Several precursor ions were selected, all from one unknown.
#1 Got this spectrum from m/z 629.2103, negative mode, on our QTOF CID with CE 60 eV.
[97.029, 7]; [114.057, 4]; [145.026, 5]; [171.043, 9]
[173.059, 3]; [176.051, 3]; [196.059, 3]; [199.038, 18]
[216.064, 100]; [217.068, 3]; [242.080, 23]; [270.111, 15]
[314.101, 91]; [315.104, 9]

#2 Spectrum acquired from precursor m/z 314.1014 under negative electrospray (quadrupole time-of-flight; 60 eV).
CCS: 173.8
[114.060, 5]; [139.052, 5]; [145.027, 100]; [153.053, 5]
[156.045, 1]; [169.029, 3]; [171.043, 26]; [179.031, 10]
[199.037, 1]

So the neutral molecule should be 315.1088 from 629.2103 as [2M-H]-; 315.1087 from 314.1014 as [M-H]-.
- What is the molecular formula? C15H16F3NO3
- Which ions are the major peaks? from the [2M-H]- precursor, 314.101 C15H15F3NO3-; 270.111 C14H15F3NO-; 242.080 C12H11F3NO-; 216.064 C10H9F3NO-; 97.029 C5H5O2-
- Best-matching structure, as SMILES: O=C(CCc1cccc(C(F)(F)F)c1)NC1CC(C(=O)O)C1
